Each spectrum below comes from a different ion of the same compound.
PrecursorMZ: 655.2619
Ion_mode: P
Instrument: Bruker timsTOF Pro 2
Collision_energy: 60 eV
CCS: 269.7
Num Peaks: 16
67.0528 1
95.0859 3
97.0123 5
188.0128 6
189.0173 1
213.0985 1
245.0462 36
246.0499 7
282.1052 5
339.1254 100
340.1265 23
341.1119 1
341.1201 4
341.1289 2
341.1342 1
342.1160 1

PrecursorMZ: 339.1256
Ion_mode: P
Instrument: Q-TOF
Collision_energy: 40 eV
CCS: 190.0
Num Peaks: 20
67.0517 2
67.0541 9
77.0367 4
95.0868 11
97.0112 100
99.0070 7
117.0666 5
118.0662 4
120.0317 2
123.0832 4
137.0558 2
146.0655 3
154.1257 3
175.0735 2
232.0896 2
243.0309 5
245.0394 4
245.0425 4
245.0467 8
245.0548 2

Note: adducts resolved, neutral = 316.1363 from 655.2619 as [2M+Na]+; 316.1364 from 339.1256 as [M+Na]+.
FORMULA: C16H20N4OS
FRAGMENTS: from the [2M+Na]+ precursor, 339.1254 C16H20N4NaOS+
SMILES: c1csc(Cn2cc(C(=O)N(C)C(C3CC3)C3CC3)nn2)c1
